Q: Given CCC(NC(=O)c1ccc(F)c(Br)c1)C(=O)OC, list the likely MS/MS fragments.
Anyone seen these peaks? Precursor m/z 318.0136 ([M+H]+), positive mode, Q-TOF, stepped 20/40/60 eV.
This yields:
(94.022, 22%);
(154.931, 2%);
(172.940, 46%);
(200.936, 100%);
(257.993, 24%);
(285.989, 3%)
Collision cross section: 159.1
